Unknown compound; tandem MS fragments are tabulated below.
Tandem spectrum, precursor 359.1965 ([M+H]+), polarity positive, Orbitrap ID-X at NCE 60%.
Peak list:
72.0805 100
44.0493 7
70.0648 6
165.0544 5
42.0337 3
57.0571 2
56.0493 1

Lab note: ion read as [M+H]+, so M = 359.1965 - 1.0073 = 358.1892 Da.
Within 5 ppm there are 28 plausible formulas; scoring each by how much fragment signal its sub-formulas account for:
C20H26N2O4 -0.1 ppm, 100%
C15H27ClN6O2 +2.3 ppm, 100%
C14H27N6O3P +2.8 ppm, 100%
C17H27FN2O5 -3.3 ppm, 100%
C13H23FN8O3 +4.2 ppm, 100%
Rather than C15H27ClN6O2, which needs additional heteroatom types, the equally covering C20H26N2O4 is selected (-0.1 ppm, RDBE 9).
Diagnostic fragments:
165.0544 C9H9O3+, loss of C11H18N2O
72.0805 C4H10N+, loss of C16H17NO4
70.0648 C4H8N+, loss of C16H19NO4
44.0493 C2H6N+, loss of C18H21NO4
42.0337 C2H4N+, loss of C18H23NO4
Parts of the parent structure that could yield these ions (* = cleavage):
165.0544 *C(=O)c1ccc(OC)c(OC)c1
72.0805 *CCN(C)C
70.0648 *CCN(C)C
The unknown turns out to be Itopride; its formula is C20H26N2O4 and its SMILES is COc1ccc(C(=O)NCc2ccc(OCCN(C)C)cc2)cc1OC.
Which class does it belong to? Benzene and substituted derivatives / Benzoic acids and derivatives
